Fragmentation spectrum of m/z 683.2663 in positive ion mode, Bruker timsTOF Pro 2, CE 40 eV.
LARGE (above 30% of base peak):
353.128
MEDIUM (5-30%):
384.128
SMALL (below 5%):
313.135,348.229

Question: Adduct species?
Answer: [2M+Na]+
Question: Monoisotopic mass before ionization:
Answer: 330.1380
Question: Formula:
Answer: C18H19FN2O3
Question: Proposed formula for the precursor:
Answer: C36H38F2N4NaO6+
